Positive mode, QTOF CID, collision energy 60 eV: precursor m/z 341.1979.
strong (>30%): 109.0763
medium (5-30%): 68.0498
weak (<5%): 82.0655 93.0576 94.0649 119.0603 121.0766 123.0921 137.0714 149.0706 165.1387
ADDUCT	[M+H]+
CANDIDATE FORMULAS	C16H25FN4O3 (-1.3 ppm), C19H24N4O2 (+2.1 ppm), C12H29N4O5P (+9.0 ppm); 39 CHNOPSFCl formulas within 10 ppm
FORMULA	C19H24N4O2
RDBE	10
SMILES	Cc1nn(CC(C)C)c(C)c1CC(=O)N1CC(=O)Nc2ccccc21
NAME	4-{2-[3,5-dimethyl-1-(2-methylpropyl)-1H-pyrazol-4-yl]acetyl}-1,2,3,4-tetrahydroquinoxalin-2-one
